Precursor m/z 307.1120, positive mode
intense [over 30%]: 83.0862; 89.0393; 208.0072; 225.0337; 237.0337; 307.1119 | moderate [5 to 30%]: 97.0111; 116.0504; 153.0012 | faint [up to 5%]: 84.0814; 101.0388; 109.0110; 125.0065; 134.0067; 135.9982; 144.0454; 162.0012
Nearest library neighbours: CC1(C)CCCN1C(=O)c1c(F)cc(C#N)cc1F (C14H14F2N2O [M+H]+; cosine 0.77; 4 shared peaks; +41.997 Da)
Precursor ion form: [M+H]+
Determine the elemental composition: C15H18N2O3S
Main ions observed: 237.0337 C10H9N2O3S+, 225.0337 C9H9N2O3S+, 208.0072 C9H6NO3S+, 153.0012 C7H5O2S+, 144.0454 C9H6NO+, 116.0504 C8H6N+, 97.0111 C5H5S+, 83.0862 C6H11+
Best-matching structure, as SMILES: CC1(C)CCCN1S(=O)(=O)c1ccccc1-c1ccno1
Instrument: Bruker timsTOF Pro 2
Collision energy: 20/40/60 eV combined
Collision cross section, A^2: 157.9
